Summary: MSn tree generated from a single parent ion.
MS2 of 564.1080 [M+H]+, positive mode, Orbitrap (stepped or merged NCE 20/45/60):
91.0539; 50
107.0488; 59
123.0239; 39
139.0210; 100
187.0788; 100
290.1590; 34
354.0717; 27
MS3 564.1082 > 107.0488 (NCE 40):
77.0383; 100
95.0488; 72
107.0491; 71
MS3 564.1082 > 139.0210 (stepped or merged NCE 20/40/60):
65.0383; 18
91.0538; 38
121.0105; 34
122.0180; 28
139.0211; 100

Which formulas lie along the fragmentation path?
C25H21F7NO4S+ -(C18H14F7NO3)-> C7H7OS+
formula	C25H20F7NO4S
class	Benzene and substituted derivatives / Biphenyls and derivatives
smiles	CCS(=O)(=O)c1ccc(CC(=O)Nc2ccc(-c3ccc(C(O)(C(F)(F)F)C(F)(F)F)cc3F)cc2)cc1
